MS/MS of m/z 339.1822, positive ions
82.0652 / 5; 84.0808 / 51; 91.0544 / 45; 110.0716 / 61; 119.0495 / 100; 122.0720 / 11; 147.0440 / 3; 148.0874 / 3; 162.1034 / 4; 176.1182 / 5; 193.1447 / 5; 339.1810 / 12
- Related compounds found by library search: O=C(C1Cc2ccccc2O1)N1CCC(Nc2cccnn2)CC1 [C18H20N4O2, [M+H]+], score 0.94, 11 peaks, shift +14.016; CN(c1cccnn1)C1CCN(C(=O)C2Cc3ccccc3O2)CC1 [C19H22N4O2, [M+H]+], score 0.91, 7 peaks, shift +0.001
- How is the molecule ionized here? [M+H]+
- Candidate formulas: C19H22N4O2 (+1.9 ppm), C11H27ClN8S (-5.5 ppm), C18H26O6 (+5.9 ppm); 39 CHNOPSFCl formulas within 10 ppm
- Composition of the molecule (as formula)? C19H22N4O2
- Which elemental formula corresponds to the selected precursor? C19H23N4O2+
- Major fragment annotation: 193.1447 C10H17N4+; 176.1182 C10H14N3+; 122.0720 C6H8N3+; 119.0495 C8H7O+; 110.0716 C5H8N3+; 91.0544 C7H7+; 84.0808 C5H10N+; 82.0652 C5H8N+
- What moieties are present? amide, benzene ring, piperidine
- Proposed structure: Cc1ccc(NC2CCN(C(=O)C3Cc4ccccc4O3)CC2)nn1
- MS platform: Bruker timsTOF Pro 2
- Which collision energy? 40 eV
- CCS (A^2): 172.5
